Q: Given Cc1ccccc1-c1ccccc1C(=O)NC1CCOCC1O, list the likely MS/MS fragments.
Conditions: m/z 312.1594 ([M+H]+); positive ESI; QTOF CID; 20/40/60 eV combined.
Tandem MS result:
mass|Height
83.050|2
151.055|3
152.062|33
165.070|29
167.086|30
195.081|100
294.149|3
312.160|4
CCS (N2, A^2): 170.1
